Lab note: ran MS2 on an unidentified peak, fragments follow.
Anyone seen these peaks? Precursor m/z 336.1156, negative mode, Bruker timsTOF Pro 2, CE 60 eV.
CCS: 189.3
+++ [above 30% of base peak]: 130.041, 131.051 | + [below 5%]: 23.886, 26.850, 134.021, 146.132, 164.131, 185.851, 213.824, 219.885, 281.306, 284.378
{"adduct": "[M-H]-", "precursor_ion": "C19H15FN3O2-", "fragments": "131.051 C9H7O-, 130.041 C7H4N3-", "formula": "C19H16FN3O2", "rdbe": "13", "smiles": "O=C(NC1CCc2ccc(O)cc21)c1c[nH]nc1-c1ccccc1F", "name": "3-(2-fluorophenyl)-N-(6-hydroxy-2,3-dihydro-1H-inden-1-yl)-1H-pyrazole-4-carboxamide"}
